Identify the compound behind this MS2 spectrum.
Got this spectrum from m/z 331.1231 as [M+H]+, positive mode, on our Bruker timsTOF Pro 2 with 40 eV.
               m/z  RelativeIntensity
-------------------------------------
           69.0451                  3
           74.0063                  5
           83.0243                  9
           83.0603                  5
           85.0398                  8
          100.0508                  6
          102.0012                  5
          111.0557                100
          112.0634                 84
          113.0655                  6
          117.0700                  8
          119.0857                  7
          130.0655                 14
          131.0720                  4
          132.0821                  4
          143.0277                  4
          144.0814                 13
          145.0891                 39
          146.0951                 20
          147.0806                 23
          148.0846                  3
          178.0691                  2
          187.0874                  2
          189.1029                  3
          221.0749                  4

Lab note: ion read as [M+H]+, so M = 331.1231 - 1.0073 = 330.1158 Da.
For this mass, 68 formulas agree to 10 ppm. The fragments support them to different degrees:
C13H19FN4O3S -1.1 ppm, 92%
C8H20ClFN8OS +1.5 ppm, 92%
C16H18N4O2S +2.4 ppm, 91%
C14H23N2O3PS -2.7 ppm, 90%
C15H23ClN2O2S -3.2 ppm, 88%
Equal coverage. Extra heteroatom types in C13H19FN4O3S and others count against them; C16H18N4O2S stands (+2.4 ppm, RDBE 10).
How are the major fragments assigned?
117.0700 C9H9+, loss of C7H10N4O2S
112.0634 C5H8N2O+, loss of C11H11N2OS
111.0557 C5H7N2O+, loss of C11H12N2OS
85.0398 C3H5N2O+, loss of C13H14N2OS
83.0243 C3H3N2O+, loss of C13H16N2OS
Product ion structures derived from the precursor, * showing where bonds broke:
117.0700 *c1c(C)cc(C)cc1C
112.0634 *C(C)c1nnc(C)o1
111.0557 *C(C)c1nnc(C)o1
85.0398 *c1nnc(C)o1
It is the C16H18N4O2S compound drawn as S(c1nnc(-c2c(C)cc(C)cc2C)o1)C(C)c1nnc(C)o1.
